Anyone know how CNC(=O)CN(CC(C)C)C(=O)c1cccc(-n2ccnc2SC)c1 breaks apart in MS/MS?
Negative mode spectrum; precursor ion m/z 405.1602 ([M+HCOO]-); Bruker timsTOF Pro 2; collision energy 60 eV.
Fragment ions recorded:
# Peak m/z,Rel. Int. %,ion
97.994,14,C3H2N2S-
112.027,100,C4H4N2O2-
113.018,46,C4H5N2S-
143.061,5,
173.020,3,
230.037,18,
